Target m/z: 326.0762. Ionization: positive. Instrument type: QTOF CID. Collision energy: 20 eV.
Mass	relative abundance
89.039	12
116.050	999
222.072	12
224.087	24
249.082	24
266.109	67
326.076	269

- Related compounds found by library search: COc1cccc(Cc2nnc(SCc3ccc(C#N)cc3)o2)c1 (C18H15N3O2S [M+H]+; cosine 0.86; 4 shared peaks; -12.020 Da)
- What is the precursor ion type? [M+H]+
- What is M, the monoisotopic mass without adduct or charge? 325.0685
- Anyone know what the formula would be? C17H12FN3OS
- Which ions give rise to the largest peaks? 116.050 C8H6N+
- In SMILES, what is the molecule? Fc1cccc(Cc2nnc(SCc3ccccc3C#N)o2)c1
- What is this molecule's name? 2-[({5-[(3-fluorophenyl)methyl]-1,3,4-oxadiazol-2-yl}sulfanyl)methyl]benzonitrile
